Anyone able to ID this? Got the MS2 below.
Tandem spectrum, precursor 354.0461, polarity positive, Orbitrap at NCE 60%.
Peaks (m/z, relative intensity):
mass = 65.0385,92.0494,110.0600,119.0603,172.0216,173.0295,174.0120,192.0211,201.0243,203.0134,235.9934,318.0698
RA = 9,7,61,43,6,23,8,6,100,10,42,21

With [M+H]+ as the ion type, we get M = 354.0461 - 1.0073 = 353.0388.
Formula: C18H12ClN3OS, -0.4 ppm, RDBE 14 (one of 59 candidates at 5 ppm).
Fragments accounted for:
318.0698 C18H12N3OS+, loss of hydrogen chloride (ClH)
92.0494 C6H6N+, loss of C12H7ClN2OS
Bond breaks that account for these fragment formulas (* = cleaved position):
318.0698 *c1ccccc1-c1csc2nc(-c3cc(C)ccn3)[nH]c(=O)c12
92.0494 *c1cc(C)ccn1
This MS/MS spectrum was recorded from Cc1ccnc(-c2nc3scc(-c4ccccc4Cl)c3c(=O)[nH]2)c1, which has the formula C18H12ClN3OS.
